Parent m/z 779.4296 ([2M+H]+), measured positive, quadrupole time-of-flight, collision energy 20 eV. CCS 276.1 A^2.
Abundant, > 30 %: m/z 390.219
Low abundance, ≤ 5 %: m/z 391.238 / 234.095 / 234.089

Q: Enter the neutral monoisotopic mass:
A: 389.2103
Q: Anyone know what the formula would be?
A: C24H27N3O2
Q: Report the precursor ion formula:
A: C48H55N6O4+
Q: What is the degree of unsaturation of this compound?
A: 13
Q: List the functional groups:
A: amide; benzene ring; indole; piperazine
Q: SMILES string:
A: CC(=O)N1CCN(C(=O)c2cn(Cc3ccccc3)c3ccccc23)C(C)(C)C1
